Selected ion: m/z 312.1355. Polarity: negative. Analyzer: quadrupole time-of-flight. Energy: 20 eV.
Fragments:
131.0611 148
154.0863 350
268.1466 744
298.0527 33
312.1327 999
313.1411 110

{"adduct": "[M-H]-", "formula": "C17H19N3O3", "smiles": "O=C(O)C1CN(C(=O)Cn2ncc3ccccc32)CC1C1CC1"}
